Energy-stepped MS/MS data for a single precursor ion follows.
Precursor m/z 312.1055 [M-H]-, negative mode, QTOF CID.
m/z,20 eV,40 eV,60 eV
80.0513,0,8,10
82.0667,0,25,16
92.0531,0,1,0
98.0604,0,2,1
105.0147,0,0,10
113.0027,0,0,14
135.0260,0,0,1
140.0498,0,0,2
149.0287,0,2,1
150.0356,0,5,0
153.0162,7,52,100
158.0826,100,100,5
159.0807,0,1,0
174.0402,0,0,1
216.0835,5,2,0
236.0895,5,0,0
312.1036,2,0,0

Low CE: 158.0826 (C7H12NO3-) most intense. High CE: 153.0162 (C8H3F2O-) most intense.
formula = C15H17F2NO4
smiles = COCC1(C(=O)O)CCCN1C(=O)Cc1c(F)cccc1F
